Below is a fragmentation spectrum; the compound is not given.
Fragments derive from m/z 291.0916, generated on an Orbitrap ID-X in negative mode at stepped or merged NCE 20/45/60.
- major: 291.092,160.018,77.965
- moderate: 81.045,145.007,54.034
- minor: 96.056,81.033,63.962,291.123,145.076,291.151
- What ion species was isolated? [M-H]-
- Give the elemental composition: C13H16N4O2S
- Structure, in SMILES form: Cn1nccc1S(=O)(=O)NC1Cc2ccccc2C1N
